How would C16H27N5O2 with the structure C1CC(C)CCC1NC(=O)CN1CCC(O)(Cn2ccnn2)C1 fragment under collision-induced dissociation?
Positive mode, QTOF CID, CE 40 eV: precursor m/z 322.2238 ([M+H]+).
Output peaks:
70.065  107; 82.065  160; 84.044  74; 96.081  335; 98.060  114; 112.076  1000; 153.102  327; 163.098  80; 181.109  547; 235.181  145
